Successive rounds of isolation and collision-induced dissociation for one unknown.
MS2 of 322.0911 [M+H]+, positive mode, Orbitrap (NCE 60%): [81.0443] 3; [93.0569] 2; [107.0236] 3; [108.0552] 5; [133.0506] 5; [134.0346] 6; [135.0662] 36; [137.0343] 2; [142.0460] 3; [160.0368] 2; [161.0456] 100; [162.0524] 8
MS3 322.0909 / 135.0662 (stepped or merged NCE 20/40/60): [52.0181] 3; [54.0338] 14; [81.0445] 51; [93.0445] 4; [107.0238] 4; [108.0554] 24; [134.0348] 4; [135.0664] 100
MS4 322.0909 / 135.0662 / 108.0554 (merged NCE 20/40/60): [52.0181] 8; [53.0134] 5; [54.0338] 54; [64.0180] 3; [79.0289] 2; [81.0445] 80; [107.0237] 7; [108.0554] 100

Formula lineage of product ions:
C14H11F3N5O+, minus C8H4F3NO gives C6H7N4+, minus CHN gives C5H6N3+
{"formula": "C14H10F3N5O", "smiles": "O=C(Nc1cccc(C(F)(F)F)c1)Nc1cccn2ncnc12", "name": "3-{[1,2,4]TRIAZOLO[1,5-A]PYRIDIN-8-YL}-1-[3-(TRIFLUOROMETHYL)PHENYL]UREA"}
